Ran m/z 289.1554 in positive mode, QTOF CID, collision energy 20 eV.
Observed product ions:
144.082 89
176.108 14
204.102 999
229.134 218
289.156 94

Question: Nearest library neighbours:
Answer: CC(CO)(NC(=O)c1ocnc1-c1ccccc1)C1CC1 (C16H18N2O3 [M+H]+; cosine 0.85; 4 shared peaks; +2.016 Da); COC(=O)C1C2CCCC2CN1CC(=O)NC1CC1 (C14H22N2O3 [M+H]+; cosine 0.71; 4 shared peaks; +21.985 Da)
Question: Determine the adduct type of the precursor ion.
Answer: [M+H]+
Question: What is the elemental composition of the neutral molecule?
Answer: C16H20N2O3
Question: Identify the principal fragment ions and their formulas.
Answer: 229.134 C14H17N2O+, 204.102 C12H14NO2+, 144.082 C10H10N+
Question: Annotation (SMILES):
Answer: COC(=O)C1CCN(CC(=O)NC2CC2)c2ccccc21
